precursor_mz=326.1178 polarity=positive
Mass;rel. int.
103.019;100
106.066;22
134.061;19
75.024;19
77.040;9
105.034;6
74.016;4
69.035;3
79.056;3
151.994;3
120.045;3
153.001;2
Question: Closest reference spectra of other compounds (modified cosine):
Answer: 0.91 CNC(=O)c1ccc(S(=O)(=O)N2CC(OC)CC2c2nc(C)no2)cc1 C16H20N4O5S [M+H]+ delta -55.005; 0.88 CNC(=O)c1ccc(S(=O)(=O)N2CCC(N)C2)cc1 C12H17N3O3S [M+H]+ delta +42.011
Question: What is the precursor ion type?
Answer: [M+H]+
Question: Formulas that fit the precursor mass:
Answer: C14H19N3O4S (+2.8 ppm), C12H21F2N3OS2 (+3.4 ppm), C13H21ClFNO5 (+4.0 ppm), C15H20NO5P (+8.0 ppm); 56 CHNOPSFCl formulas within 10 ppm
Question: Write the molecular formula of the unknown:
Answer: C14H19N3O4S
Question: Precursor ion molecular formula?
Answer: C14H20N3O4S+
Question: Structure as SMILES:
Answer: C1C(=O)NCCN(S(=O)(=O)c2ccc(C(=O)NC)cc2)C1C
Question: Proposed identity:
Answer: N-methyl-4-[(7-methyl-5-oxo-1,4-diazepan-1-yl)sulfonyl]benzamide
Question: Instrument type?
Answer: Bruker timsTOF Pro 2
Question: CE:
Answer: 60 eV
